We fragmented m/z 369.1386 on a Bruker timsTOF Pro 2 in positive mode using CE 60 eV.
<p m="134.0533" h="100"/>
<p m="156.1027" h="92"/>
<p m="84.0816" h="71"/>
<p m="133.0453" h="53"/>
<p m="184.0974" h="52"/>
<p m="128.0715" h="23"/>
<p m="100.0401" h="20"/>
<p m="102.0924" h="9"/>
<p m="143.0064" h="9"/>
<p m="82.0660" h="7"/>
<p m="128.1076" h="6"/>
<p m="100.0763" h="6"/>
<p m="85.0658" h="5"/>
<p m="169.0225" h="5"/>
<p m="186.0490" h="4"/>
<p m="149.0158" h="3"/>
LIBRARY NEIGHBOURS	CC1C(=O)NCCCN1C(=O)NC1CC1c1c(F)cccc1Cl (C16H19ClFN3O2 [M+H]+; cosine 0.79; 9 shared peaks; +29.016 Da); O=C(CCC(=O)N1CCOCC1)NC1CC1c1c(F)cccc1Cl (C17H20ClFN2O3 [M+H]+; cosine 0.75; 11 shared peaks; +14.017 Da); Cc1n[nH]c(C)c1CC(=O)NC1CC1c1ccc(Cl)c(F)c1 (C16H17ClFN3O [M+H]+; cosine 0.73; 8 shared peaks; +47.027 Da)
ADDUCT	[M+H]+
NEUTRAL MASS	368.1303
CANDIDATE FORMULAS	C17H14F2N8 (+1.0 ppm), C18H22ClFN2O3 (+2.8 ppm), C13H25ClN4O4S (+7.7 ppm), C17H30Cl2O2S (-8.2 ppm); 103 CHNOPSFCl formulas within 10 ppm
FORMULA	C18H22ClFN2O3
FRAGMENTS	184.0974 C9H14NO3+; 156.1027 C8H14NO2+; 134.0533 C9H7F+; 133.0453 C9H6F+; 128.0715 C6H10NO2+; 102.0924 C5H12NO+; 100.0401 C4H6NO2+; 84.0816 C5H10N+
SMILES	O=C(CCC(=O)N1CCC(O)CC1)NC1CC1c1c(F)cccc1Cl
